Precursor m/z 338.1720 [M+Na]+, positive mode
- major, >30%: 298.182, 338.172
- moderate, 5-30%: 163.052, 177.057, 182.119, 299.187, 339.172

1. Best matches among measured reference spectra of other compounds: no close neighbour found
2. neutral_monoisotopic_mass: 315.1834
3. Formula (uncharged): C19H25NO3
4. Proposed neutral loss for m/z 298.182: HNaO
5. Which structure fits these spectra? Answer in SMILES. O=C(O)C1CCC(C(=O)N2CCC(Cc3ccccc3)C2)CC1
6. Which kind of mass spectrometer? Bruker timsTOF Pro 2
7. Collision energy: 20 eV
8. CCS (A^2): 190.0
